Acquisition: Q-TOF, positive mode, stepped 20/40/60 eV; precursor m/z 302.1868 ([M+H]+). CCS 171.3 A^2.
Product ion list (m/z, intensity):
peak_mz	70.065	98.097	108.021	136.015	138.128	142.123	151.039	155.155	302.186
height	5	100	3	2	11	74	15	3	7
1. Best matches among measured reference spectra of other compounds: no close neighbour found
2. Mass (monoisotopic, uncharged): 301.1790
3. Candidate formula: C17H23N3O2
4. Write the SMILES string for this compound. OCCC1CCCCN1Cc1nnc(Cc2ccccc2)o1
